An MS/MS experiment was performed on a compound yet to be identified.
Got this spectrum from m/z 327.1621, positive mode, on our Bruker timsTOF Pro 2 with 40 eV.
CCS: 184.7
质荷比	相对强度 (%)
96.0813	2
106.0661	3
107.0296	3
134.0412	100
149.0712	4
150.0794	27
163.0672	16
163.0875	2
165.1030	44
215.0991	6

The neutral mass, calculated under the [M+H]+ assumption, is 327.1621 - 1.0073 = 326.1548 Da.
Taking C18H19FN4O from the 41 candidates at 10 ppm (+1.6 ppm error, RDBE 11).
Major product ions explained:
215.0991 C13H12FN2+, loss of C5H8N2O
165.1030 C9H13N2O+, loss of C9H7FN2
163.0672 C9H8FN2+, loss of C9H12N2O
150.0794 C8H10N2O+, loss of C10H10FN2
134.0412 C8H5FN+, loss of C10H15N3O
Possible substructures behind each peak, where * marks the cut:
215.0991 *C1(*)CCN(Cc2cc(C#N)ccc2F)CC1
134.0412 *Cc1cc(C#N)ccc1F
In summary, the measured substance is c1(CN2CCC3(CC2)CC3c2nnc(C)o2)cc(C#N)ccc1F, of composition C18H19FN4O.
